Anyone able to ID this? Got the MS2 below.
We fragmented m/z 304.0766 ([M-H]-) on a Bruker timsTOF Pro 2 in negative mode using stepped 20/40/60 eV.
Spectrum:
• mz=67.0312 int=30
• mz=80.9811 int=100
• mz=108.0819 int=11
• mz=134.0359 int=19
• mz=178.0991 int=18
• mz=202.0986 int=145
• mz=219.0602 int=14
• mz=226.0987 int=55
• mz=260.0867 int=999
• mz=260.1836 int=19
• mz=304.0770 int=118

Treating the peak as [M-H]- leaves a neutral of 304.0766 + 1.0073 = 305.0839 Da.
There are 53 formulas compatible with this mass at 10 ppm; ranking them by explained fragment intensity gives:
C14H15N3O3S +1.5 ppm, 99%
C11H16FN3O4S -2.2 ppm, 99%
C10H15N3O8 -6.7 ppm, 99%
Equal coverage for C14H15N3O3S and C10H15N3O8 in the MS/MS; the formula we report is C14H15N3O3S (+1.5 ppm, RDBE 9).
Annotated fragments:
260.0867 C13H14N3OS-, loss of carbon dioxide (CO2)
80.9811 C4HS-, loss of C10H13N3O3
Rough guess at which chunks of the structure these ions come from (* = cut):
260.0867 *c1csc(NC(=O)c2ccnn2C2CCCC2)c1
80.9811 *c1csc(*)c1
So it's c1sc(NC(=O)c2ccnn2C2CCCC2)cc1C(=O)O, which fits C14H15N3O3S.
